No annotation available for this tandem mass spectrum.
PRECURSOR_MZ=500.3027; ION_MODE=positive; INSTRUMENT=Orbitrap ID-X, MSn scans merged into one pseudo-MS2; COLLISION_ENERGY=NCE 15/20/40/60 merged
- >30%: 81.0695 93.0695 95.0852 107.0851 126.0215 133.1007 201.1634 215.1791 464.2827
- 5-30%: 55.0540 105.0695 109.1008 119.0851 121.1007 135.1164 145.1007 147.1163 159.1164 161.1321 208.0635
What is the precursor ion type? [M+H]+
Neutral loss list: H4O2 (two waters) to 464.2827
Best-fit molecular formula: C26H45NO6S
To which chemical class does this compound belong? Bile acids, alcohols and derivatives
Report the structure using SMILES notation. CC(CCC(=O)NCCS(=O)(=O)O)C1CCC2C3C(O)CC4CC(O)CCC4(C)C3CCC12C
Family-level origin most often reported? Hominidae
